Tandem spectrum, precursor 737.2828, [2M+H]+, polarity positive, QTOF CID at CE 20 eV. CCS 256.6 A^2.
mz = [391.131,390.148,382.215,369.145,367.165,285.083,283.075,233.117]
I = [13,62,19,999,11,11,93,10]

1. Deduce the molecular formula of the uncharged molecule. C20H20N2O5
2. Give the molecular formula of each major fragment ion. 369.145 C20H21N2O5+
3. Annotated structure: COc1cc2c(cc1OC)CN(C(=O)c1cccc3c1oc(=O)n3C)CC2
